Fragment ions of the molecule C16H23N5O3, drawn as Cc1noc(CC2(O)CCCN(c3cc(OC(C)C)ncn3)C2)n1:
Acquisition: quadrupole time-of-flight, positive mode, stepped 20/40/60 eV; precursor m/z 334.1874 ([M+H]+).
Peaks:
95.024	5	C4H3N2O+
96.081	22	C6H10N+
111.092	5	C6H11N2+
122.061	4	C7H8NO+
124.051	6	C5H6N3O+
149.070	4	C8H9N2O+
188.082	5	C10H10N3O+
190.098	68	C10H12N3O+
194.093	24	C9H12N3O2+
205.109	16
274.130	26	C13H16N5O2+
292.141	100	C13H18N5O3+
334.188	30	C16H24N5O3+
CCS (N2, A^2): 178.1
